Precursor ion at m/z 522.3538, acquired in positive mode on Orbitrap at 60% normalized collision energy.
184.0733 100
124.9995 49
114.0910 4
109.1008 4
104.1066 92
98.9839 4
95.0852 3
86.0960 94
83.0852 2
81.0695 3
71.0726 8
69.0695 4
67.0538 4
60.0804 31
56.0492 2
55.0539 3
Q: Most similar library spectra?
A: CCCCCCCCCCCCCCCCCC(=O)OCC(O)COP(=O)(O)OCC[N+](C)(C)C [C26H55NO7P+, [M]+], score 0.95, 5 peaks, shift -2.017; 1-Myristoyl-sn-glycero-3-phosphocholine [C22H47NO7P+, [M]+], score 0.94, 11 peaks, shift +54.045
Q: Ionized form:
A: [M]+
Q: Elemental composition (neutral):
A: C26H53NO7P+
Q: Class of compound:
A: Glycerophospholipids
Q: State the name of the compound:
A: 1-Oleoylglycerophosphocholine
Q: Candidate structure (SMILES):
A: CCCCCCCCC=CCCCCCCCC(=O)OCC(O)COP(=O)(O)OCC[N+](C)(C)C
